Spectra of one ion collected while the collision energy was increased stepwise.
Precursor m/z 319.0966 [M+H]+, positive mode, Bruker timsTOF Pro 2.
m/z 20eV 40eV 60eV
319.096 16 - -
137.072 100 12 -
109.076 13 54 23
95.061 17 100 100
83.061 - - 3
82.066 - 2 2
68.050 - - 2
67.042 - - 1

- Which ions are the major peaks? 109.076 C6H9N2+; 95.061 C5H7N2+
- Empirical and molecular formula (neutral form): C15H15ClN4O2
- What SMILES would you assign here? COc1c(Cl)cccc1-c1noc(CCc2ccn(C)n2)n1
